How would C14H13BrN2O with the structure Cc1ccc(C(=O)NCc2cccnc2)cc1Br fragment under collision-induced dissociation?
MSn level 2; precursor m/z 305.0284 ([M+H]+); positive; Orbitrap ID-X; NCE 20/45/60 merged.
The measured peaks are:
305.0283 999
196.9596 595
92.0491 188
168.9649 144
287.0181 56
186.9755 41
110.0597 36
208.0996 36
90.0463 35
65.0384 30
